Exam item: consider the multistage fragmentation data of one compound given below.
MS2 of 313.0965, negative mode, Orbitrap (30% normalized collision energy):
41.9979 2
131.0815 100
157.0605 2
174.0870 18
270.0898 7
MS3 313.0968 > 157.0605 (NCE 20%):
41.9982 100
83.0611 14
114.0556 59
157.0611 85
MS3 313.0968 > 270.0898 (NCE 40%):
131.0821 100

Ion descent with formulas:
C12H17N4O4S- -(CHNO)-> C11H16N3O3S-
Adduct: [M-H]-. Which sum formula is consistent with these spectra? C12H18N4O4S. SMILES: C(CCNC(N)=O)C(NC(=O)Cc1csc(C)n1)C(=O)O.
